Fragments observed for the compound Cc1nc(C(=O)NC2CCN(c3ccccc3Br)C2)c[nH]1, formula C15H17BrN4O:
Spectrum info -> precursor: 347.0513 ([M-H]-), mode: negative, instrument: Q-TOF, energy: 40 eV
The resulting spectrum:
81.0458 100% (C4H5N2-); 78.9189 44% (Br-); 164.0832 28% (C8H10N3O-); 106.0406 24% (C5H4N3-); 169.9605 23% (C6H5BrN-); 124.0513 20% (C5H6N3O-); 347.0520 11% (C15H16BrN4O-); 107.0605 6%
Ion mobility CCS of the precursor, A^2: 180.0
